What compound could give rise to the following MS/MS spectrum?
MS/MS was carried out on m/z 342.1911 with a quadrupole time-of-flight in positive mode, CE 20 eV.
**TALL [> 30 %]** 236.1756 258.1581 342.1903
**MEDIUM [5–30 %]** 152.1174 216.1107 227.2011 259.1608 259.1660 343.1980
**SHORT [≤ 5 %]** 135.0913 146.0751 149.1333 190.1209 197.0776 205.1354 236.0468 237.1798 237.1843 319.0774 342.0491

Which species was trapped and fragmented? [M+Na]+. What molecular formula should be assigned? C16H25N5O2. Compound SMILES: Cc1nc(C2(NCc3noc(C(C)(C)C)n3)CCCCC2)no1.
